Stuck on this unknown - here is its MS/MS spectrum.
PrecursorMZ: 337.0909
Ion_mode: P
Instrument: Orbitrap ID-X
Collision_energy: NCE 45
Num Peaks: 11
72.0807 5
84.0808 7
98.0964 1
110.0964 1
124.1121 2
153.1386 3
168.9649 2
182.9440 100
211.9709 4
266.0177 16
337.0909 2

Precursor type [M+H]+; M(neutral) = 337.0909 - 1.0073 = 336.0836 Da.
Elemental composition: C16H21BrN2O, -0.3 ppm, RDBE 7.
What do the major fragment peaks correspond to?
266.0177 C12H13BrNO+, loss of pyrrolidine (C4H9N)
211.9709 C8H7BrNO+, loss of C8H15N
182.9440 C7H4BrO+, loss of C9H18N2
153.1386 C9H17N2+, loss of C7H5BrO
84.0808 C5H10N+, loss of C11H12BrNO; tetrahydropyridinium (piperidine type)
72.0807 C4H10N+, loss of C12H12BrNO
Conclusion: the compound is O=C(c1cccc(Br)c1)N1CCC(N2CCCC2)CC1, formula C16H21BrN2O.
